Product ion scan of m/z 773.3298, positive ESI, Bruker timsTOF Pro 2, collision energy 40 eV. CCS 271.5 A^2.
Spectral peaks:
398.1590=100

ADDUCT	[2M+Na]+
NEUTRAL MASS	375.1695
FORMULA	C21H21N5O2
FRAGMENTS	398.1590 C21H21N5NaO2+
RDBE	14
